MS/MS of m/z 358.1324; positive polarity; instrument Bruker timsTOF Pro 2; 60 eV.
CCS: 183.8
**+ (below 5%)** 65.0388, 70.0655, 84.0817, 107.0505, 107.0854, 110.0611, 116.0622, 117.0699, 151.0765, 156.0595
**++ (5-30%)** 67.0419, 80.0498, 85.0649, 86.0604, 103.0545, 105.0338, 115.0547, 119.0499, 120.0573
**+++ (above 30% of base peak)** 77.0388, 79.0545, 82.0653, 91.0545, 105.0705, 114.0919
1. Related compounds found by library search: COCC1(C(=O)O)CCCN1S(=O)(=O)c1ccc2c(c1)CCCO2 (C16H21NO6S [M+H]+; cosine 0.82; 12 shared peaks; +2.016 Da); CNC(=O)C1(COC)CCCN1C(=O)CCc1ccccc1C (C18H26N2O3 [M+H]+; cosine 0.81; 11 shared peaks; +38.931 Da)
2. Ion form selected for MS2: [M+H]+
3. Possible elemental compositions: C16H23NO6S (+1.4 ppm), C24H20ClN (-9.3 ppm), C15H16ClN9 (+9.5 ppm); 72 CHNOPSFCl formulas within 10 ppm
4. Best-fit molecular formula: C16H23NO6S
5. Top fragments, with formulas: 114.0919 C6H12NO+, 105.0705 C8H9+, 82.0653 C5H8N+
6. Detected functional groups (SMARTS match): carboxylic acid, methoxy, sulfonamide, benzene ring, pyrrolidine
7. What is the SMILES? COCC1(C(=O)O)CCCN1S(=O)(=O)c1ccc(OC)c(C)c1C
